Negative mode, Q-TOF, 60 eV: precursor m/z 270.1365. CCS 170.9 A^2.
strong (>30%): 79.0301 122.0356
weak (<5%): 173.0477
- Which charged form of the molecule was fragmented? [M-H]-
- Candidate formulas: C6H19ClFN9 (+0.7 ppm), C14H17N5O (+1.7 ppm), C10H22FNO6 (+2.4 ppm), C8H19F2N5O3 (-6.7 ppm), C9H23FN3O3P (-8.6 ppm); 14 CHNOPSFCl formulas within 10 ppm
- Neutral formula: C14H17N5O
- Structure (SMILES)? c1(C)c(NC(=O)c2ccnnc2)cnn1C1CCCC1
